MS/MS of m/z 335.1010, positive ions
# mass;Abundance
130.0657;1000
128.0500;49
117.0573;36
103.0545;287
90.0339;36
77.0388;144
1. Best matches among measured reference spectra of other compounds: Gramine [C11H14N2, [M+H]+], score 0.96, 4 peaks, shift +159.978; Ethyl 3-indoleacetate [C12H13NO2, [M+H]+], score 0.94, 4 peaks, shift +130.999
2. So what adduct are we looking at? [M+H]+
3. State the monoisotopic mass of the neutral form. 334.0929
4. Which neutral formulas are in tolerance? C12H19N2O7P (+2.2 ppm), C17H13F3N2O2 (+2.4 ppm), C11H18N4O6S (-2.9 ppm), C13H20FN2O3PS (+6.3 ppm), C16H19N2O2PS (+9.7 ppm); 92 CHNOPSFCl formulas within 10 ppm
5. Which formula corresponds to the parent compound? C17H13F3N2O2
6. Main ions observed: 128.0500 C9H6N+; 117.0573 C8H7N+; 77.0388 C6H5+
7. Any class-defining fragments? 77.0388 = phenyl
8. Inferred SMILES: O=C(Cc1c[nH]c2ccccc12)Nc1ccccc1OC(F)(F)F
9. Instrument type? Bruker timsTOF Pro 2
10. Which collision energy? 60 eV
11. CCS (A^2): 170.2
